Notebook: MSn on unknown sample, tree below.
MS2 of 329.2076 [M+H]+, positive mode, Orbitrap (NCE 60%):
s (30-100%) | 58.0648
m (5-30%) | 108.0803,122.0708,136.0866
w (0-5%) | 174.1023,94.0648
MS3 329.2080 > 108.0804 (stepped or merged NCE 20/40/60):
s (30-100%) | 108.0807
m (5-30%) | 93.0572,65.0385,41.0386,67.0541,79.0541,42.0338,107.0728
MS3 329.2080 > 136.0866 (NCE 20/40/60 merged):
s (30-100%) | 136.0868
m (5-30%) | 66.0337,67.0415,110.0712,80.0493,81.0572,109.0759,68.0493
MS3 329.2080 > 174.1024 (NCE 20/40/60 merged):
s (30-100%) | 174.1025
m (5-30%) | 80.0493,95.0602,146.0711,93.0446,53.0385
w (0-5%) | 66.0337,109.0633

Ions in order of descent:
C17H25N6O+ -(C10H15N5O)-> C7H10N+
C17H25N6O+ -(C10H15N3O)-> C7H10N3+
C17H25N6O+ -(C7H13N3O)-> C10H12N3+
Formula: C17H24N6O
Smiles: n1c(C(C)C)noc1CN1CC2CN(c3ccc(C)nn3)CC2C1
